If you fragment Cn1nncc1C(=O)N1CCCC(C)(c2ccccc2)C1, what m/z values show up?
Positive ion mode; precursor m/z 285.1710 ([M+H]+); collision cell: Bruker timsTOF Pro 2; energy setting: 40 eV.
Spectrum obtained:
79.055 (3), 81.071 (6), 84.056 (4), 84.082 (11), 91.055 (100), 105.034 (3), 105.070 (31), 115.055 (6), 117.070 (49), 124.076 (4), 129.070 (9), 131.086 (21), 145.102 (4), 146.097 (12), 157.102 (9), 160.112 (17), 174.128 (12), 185.097 (4), 202.123 (18), 285.171 (54)
CCS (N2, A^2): 166.1
